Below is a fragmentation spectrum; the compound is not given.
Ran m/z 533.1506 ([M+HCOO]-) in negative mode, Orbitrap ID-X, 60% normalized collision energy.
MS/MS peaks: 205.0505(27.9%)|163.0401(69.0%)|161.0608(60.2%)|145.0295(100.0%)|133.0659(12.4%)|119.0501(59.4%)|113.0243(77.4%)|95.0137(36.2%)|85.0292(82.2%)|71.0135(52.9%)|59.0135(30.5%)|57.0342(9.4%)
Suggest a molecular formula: C21H28O13. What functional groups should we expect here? ester, phenol, alcohol, glycoside, benzene ring. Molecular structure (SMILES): O=C(C=Cc1ccc(O)cc1)OCC1OC(O)C(OC2OC(CO)C(O)C(O)C2O)C(O)C1O.
